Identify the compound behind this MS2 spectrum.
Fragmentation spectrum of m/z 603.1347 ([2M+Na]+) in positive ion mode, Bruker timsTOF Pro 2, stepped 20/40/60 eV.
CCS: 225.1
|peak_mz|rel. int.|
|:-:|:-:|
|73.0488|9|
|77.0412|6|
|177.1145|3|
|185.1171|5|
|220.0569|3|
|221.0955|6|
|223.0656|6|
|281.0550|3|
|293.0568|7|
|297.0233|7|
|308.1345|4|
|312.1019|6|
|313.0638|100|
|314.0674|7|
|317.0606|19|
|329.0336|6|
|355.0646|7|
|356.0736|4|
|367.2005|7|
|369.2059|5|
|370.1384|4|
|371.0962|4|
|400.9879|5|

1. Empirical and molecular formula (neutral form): C14H14N2O3S
2. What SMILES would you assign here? CC1(C)CC1(C#N)NS(=O)(=O)c1cccc2ccoc12
